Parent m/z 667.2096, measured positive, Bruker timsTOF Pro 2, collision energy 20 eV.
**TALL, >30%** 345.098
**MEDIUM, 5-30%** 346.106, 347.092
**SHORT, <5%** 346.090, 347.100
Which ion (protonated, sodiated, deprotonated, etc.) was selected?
[2M+Na]+
Neutral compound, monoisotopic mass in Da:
322.1100
Suggest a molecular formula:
C14H18N4O3S
Ring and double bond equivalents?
8
